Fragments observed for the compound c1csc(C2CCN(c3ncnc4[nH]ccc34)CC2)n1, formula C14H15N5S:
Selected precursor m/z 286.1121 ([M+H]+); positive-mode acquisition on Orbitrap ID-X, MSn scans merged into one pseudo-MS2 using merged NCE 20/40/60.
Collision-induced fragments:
57.987 5
58.995 4
64.018 3
78.034 3
80.049 4 C5H6N+
86.006 2 C3H4NS+
96.044 7
98.006 7 C4H4NS+
118.040 10 C6H4N3+
123.014 9 C6H5NS+
124.021 19 C6H6NS+
126.037 15 C6H8NS+
134.059 2 C6H6N4+
136.021 27 C7H6NS+
137.029 16 C7H7NS+
147.066 20 C7H7N4+
150.037 3 C8H8NS+
152.053 40 C8H10NS+
199.098 8 C11H11N4+
286.112 100 C14H16N5S+
